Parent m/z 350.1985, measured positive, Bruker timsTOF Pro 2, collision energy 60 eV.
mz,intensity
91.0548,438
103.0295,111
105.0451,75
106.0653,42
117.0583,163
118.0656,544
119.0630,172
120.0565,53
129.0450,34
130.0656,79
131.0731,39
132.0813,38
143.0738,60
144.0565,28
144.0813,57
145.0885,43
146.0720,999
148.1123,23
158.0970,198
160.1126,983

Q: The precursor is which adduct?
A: [M+H]+
Q: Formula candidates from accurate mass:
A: C17H24FN5O2 (-0.5 ppm), C19H28ClN3O (-2.5 ppm), C20H23N5O (+2.8 ppm), C14H25F2N5O3 (-3.8 ppm); 27 CHNOPSFCl formulas within 10 ppm
Q: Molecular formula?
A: C20H23N5O
Q: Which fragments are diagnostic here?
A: 91.0548 = benzyl/tropylium
Q: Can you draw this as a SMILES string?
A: CN(CC(=O)NCc1ccccc1N1CCCC1)c1ccc(C#N)cn1
Q: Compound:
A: 2-[(5-cyanopyridin-2-yl)(methyl)amino]-N-{[2-(pyrrolidin-1-yl)phenyl]methyl}acetamide
